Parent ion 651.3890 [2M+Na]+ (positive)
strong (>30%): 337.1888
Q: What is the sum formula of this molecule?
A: C19H26N2O2
Q: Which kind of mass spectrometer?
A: Bruker timsTOF Pro 2
Q: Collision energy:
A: 60 eV
Q: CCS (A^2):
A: 260.8
